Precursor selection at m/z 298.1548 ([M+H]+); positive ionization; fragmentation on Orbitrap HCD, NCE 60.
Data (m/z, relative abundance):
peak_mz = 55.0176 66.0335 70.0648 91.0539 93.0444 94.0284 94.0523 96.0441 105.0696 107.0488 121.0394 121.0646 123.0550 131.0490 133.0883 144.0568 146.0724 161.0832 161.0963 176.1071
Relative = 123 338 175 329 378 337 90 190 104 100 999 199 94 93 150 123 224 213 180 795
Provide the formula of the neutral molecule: C17H19N3O2. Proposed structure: COc1ccc(C2CCCN2C(=O)c2cncnc2C)cc1.
